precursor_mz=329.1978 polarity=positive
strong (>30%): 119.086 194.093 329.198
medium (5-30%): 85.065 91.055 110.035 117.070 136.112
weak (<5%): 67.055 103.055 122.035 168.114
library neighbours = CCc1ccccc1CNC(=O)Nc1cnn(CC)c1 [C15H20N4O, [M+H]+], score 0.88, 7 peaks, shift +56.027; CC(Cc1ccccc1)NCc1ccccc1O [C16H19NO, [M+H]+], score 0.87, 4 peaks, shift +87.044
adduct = [M+H]+
formula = C18H24N4O2
fragments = 194.093 C9H12N3O2+; 136.112 C9H14N+; 119.086 C9H11+; 91.055 C7H7+; 85.065 C5H9O+
diagnostic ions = 91.055 = benzyl/tropylium
groups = urea, benzene ring, pyrazole
name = 1-[2-(3-methylphenyl)ethyl]-3-{1-[(oxolan-2-yl)methyl]-1H-pyrazol-4-yl}urea
smiles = Cc1cccc(CCNC(=O)Nc2cnn(CC3CCCO3)c2)c1
instrument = Bruker timsTOF Pro 2
collision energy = stepped 20/40/60 eV
ccs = 184.0
